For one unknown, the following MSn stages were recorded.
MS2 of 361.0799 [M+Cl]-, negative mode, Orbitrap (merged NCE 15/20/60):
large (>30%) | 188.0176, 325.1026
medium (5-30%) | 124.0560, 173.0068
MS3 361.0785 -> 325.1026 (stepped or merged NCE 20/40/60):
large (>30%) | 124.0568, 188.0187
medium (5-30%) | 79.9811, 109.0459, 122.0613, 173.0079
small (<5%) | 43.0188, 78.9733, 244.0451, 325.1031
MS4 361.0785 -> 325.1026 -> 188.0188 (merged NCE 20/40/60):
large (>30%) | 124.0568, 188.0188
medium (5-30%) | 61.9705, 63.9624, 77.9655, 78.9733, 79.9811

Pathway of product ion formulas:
C15H19ClFN2O3S- -(ClH)-> C15H18FN2O3S- -(C8H11NO)-> C7H7FNO2S-
MolecularFormula:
C15H19FN2O3S
Which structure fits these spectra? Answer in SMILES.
Cc1cc(S(=O)(=O)NCCC(O)c2cccn2C)ccc1F
